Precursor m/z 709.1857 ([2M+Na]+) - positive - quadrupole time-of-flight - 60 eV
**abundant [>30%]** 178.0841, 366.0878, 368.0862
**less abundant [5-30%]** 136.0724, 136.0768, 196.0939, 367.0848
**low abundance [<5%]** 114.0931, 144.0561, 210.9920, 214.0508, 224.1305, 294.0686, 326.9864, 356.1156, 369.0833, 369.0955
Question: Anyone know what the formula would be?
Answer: C16H19ClFNO4
Question: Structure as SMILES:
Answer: O=C(O)CCN(CC1CCCO1)C(=O)Cc1c(F)cccc1Cl
